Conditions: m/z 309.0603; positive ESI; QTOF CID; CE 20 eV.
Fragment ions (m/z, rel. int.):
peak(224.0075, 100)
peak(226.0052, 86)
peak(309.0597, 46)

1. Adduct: [M+H]+
2. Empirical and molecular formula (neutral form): C14H17BrN2O
3. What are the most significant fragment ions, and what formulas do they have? 224.0075 C10H11BrN+
4. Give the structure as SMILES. O=C(CN1CCc2c(Br)cccc2C1)NC1CC1
